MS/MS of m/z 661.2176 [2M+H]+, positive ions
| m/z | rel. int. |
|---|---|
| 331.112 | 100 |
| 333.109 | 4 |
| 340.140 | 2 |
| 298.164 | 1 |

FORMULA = C14H19FN2O4S
INSTRUMENT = Bruker timsTOF Pro 2
COLLISION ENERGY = 20 eV
CCS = 234.0
